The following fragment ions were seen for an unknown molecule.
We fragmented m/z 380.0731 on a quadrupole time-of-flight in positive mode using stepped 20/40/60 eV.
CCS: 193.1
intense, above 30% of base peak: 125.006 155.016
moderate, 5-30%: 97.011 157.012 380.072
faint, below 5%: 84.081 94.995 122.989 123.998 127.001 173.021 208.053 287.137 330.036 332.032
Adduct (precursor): [M+H]+. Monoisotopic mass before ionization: 379.0645. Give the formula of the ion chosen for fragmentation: C18H19ClNO4S+. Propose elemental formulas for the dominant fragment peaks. 330.036 C17H13ClNO2S+, 155.016 C7H7O2S+, 125.006 C6H5OS+, 97.011 C5H5S+. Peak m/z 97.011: C5H5S+. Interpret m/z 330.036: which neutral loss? CH6O2. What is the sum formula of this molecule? C18H18ClNO4S. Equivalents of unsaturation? 10. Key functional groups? carboxylic acid; amide; methoxy; benzene ring; pyrrolidine; thiophene; aryl chloride. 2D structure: s1cc(COC)cc1C(=O)N1CC(C(=O)O)C(c2ccc(Cl)cc2)C1. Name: (3S,4R)-4-(4-chlorophenyl)-1-[4-(methoxymethyl)thiophene-2-carbonyl]pyrrolidine-3-carboxylic acid.
